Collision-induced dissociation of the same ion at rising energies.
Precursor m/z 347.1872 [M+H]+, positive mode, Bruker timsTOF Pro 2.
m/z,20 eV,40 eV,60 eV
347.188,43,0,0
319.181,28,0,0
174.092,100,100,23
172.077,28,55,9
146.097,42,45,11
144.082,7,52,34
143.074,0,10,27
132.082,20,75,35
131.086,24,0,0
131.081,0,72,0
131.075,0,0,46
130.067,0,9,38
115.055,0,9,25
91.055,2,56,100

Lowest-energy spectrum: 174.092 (C11H12NO+) on top. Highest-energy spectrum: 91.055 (C7H7+) on top.
Question: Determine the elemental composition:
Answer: C21H22N4O
Question: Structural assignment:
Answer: Cc1cccc(-n2nnc(C(=O)N3CCc4ccccc4C3C)c2C)c1
